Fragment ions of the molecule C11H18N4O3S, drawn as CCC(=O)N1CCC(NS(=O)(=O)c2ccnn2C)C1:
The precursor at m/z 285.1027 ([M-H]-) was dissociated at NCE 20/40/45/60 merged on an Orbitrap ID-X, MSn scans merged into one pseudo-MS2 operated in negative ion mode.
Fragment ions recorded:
[52.0192 (3), 54.0348 (77), 63.9623 (34), 64.9702 (36), 77.9655 (98), 81.0458 (100), 86.0607 (4), 96.0567 (4), 117.9970 (5), 145.0076 (11), 160.0186 (62), 163.0989 (3), 186.0342 (5), 200.0501 (49), 229.0762 (27), 285.1027 (37)]
